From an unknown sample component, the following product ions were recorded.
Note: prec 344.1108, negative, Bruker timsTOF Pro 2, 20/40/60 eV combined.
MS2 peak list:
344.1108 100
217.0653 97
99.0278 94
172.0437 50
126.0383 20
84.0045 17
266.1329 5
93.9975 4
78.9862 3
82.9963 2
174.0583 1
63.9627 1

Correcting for [M-H]-, the parent compound comes out at 344.1108 + 1.0073 = 345.1181 Da.
Filtering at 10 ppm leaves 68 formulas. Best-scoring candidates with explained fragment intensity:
C14H23N3O3S2 0.0 ppm, 100%
C11H21F2N3O5S +3.1 ppm, 100%
C11H24FN3O4S2 -3.3 ppm, 100%
Result: C14H23N3O3S2 (0.0 ppm, RDBE 5). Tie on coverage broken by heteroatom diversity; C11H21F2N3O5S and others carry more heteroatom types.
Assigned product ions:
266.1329 C13H20N3OS-, loss of CH2O2S
217.0653 C8H13N2O3S-, loss of C6H9NS
172.0437 C7H10NO2S-, loss of C7H12N2OS
126.0383 C6H8NS-, loss of C8H14N2O3S
93.9975 CH4NO2S-, loss of C13H18N2OS
The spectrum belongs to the C14H23N3O3S2 compound CC(C)c1ncsc1C(=O)NC1CCCC1CNS(C)(=O)=O.
Closely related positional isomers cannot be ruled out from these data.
